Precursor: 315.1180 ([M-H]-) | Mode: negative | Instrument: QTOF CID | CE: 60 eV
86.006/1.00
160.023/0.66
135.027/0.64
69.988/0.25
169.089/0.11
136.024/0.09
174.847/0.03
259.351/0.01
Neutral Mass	316.1245
Candidate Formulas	C17H20N2O2S (+2.3 ppm), C11H22F2N2O4S (-4.9 ppm), C10H20F3N4O2P (-7.3 ppm); 53 CHNOPSFCl formulas within 10 ppm
Formula	C17H20N2O2S
Smiles	O=C(O)C1CCCCC1NCc1csc(-c2ccccc2)n1
Name	rac-(1R,2S)-2-{[(2-phenyl-1,3-thiazol-4-yl)methyl]amino}cyclohexane-1-carboxylic acid
